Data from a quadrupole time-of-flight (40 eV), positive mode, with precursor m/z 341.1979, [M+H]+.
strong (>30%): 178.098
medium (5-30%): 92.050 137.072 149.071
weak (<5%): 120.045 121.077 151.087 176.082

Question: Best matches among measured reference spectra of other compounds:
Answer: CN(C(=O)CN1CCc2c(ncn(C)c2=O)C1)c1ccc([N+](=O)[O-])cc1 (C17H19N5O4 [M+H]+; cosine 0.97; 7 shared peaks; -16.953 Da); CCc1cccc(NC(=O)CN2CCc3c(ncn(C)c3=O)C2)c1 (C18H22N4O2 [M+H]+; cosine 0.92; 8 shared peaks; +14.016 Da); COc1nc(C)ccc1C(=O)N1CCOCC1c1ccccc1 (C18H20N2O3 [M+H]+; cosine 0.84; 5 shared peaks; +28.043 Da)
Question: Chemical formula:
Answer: C19H24N4O2
Question: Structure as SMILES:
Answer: Cc1cc(C)c(NC(=O)CN2CCc3c(ncn(C)c3=O)C2)c(C)c1
